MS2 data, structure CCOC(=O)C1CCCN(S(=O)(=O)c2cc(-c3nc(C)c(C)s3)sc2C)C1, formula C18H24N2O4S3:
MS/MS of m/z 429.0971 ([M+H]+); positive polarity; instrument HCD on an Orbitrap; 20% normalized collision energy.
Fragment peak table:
high [>30%]: [429.097 [C18H25N2O4S3+]]
mid [5-30%]: [383.055 [C16H19N2O3S3+], 319.093, 355.060 [C15H19N2O2S3+], 209.032, 220.063 [C8H14NO4S+], 208.025 [C10H10NS2+]]
